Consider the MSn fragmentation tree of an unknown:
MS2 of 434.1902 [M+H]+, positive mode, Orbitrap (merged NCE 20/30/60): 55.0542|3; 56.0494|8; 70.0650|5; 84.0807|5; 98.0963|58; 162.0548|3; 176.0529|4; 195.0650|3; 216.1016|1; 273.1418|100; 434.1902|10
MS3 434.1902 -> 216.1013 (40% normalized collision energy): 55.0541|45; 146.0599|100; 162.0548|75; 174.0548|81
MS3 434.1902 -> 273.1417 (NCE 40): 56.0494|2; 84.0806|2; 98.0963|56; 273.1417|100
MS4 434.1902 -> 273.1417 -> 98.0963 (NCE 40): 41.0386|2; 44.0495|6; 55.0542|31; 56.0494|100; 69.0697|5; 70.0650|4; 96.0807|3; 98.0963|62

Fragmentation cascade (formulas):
C25H28N3O2S+ -(C12H14N2S)-> C13H14NO2+
C25H28N3O2S+ -(C9H7NO2)-> C16H21N2S+ -(C10H9NS)-> C6H12N+
- Elemental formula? C25H27N3O2S
- What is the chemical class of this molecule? Diazinanes / Piperazines
- Which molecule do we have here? Brexpiprazole
- Suggested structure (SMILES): O=c1ccc2ccc(OCCCCN3CCN(c4cccc5sccc45)CC3)cc2[nH]1
